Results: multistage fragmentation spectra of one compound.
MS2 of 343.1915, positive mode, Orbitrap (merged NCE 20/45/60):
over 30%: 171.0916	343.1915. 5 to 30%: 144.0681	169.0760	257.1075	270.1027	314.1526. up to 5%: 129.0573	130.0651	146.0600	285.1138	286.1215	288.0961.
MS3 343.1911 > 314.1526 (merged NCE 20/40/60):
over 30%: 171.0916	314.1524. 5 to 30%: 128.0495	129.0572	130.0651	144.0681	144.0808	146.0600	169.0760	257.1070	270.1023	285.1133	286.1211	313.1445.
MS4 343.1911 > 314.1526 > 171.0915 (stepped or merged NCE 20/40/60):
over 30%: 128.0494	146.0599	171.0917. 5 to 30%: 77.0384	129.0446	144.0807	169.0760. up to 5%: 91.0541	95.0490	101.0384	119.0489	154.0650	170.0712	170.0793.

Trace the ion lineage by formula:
C22H23N4+ -(C2H5)-> C20H18N4+ -(C9H7N2)-> C11H11N2+
Adduct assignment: [M+H]+. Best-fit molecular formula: C22H22N4. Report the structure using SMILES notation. CCn1c(=NN=c2ccc3ccccc3n2CC)ccc2ccccc21.
